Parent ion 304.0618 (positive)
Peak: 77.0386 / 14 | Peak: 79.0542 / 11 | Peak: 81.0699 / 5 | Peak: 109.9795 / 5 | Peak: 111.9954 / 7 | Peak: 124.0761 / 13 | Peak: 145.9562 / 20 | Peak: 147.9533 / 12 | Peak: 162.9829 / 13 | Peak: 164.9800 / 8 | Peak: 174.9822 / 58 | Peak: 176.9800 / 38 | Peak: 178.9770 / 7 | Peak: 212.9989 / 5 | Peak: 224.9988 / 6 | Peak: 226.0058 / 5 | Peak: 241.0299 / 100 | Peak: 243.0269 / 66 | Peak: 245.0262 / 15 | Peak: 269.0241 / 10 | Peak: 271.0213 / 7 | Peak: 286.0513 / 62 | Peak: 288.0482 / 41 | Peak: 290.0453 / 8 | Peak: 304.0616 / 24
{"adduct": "[M+H]+", "neutral_mass": "303.0541", "formula": "C12H15Cl2N3O2", "fragments": "286.0513 C12H14Cl2N3O+, 269.0241 C12H11Cl2N2O+, 241.0299 C11H11Cl2N2+, 174.9822 C6H5Cl2N2+, 162.9829 C5H5Cl2N2+, 145.9562 C5H2Cl2N+, 124.0761 C7H10NO+, 79.0542 C6H7+", "neutral_losses": "H2O (water) to 286.0513", "smiles": "NC(=O)CC1(O)CCCN(c2ncc(Cl)cc2Cl)C1", "name": "2-[1-(3,5-dichloropyridin-2-yl)-3-hydroxypiperidin-3-yl]acetamide", "instrument": "Bruker timsTOF Pro 2", "collision_energy": "stepped 20/40/60 eV", "ccs": "160.3"}
